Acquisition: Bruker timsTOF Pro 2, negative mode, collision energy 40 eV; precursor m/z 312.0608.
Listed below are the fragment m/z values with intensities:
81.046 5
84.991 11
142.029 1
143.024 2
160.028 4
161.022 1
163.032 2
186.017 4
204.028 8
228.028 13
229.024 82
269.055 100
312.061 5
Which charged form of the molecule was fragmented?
[M-H]-
State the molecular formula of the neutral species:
C13H10F3N3O3
Putative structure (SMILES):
Cc1cc(NC(=O)c2ccc(OC(F)(F)F)cc2)nc(=O)[nH]1
Q: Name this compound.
N-(6-methyl-2-oxo-1,2-dihydropyrimidin-4-yl)-4-(trifluoromethoxy)benzamide
